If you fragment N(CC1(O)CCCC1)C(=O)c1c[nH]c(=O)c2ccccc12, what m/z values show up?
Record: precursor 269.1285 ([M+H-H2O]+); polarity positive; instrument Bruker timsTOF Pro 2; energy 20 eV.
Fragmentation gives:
172.0396;100 <C10H6NO2+>,269.1288;34 <C16H17N2O2+>,98.0971;12 <C6H12N+>,189.0663;6 <C10H9N2O2+>
Collision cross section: 168.4
